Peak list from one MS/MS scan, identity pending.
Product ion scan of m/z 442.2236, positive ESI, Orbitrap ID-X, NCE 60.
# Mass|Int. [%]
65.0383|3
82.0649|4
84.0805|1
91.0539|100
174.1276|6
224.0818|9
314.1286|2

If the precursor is [M+H]+, then M = 442.2236 - 1.0073 = 441.2163 Da.
Of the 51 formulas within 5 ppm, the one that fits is C26H27N5O2 (-0.3 ppm, RDBE 16).
Peak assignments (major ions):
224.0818 C13H10N3O+, loss of C13H18N2O
174.1276 C12H16N+, loss of C14H12N4O2
91.0539 C7H7+, loss of C19H21N5O2; benzyl/tropylium
82.0649 C5H8N+, loss of C21H20N4O2
Rough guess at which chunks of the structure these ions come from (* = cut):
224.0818 *Cn1c(=O)n(-c2ccccc2)c2ncccc21
174.1276 *C1CCN(Cc2ccccc2)CC1
91.0539 *Cc1ccccc1
82.0649 *C1CCN(*)CC1
Top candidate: N-(1-BENZYLPIPERIDIN-4-YL)-2-{2-OXO-3-PHENYL-1H,2H,3H-IMIDAZO[4,5-B]PYRIDIN-1-YL}ACETAMIDE, C26H27N5O2, SMILES N1(Cc2ccccc2)CCC(NC(=O)Cn2c(=O)n(-c3ccccc3)c3ncccc32)CC1
